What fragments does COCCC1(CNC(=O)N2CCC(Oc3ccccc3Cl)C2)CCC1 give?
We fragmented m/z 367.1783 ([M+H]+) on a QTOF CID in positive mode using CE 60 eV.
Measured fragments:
strong (>30%): 99.000 125.016 126.995 153.011
medium (5-30%): 70.066 95.086 131.049 141.010 145.066 146.073
CCS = 185.6
